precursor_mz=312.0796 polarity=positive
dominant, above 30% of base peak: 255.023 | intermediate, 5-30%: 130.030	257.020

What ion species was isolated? [M+H]+. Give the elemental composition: C16H13N3O2S. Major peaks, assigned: 255.023 C13H7N2O2S+, 130.030 C8H4NO+. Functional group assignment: amide, nitrile, benzene ring, thiophene. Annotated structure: N#Cc1cccc(C(=O)Nc2sccc2C(=O)NC2CC2)c1. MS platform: Bruker timsTOF Pro 2. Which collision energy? 20 eV. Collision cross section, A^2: 177.2.
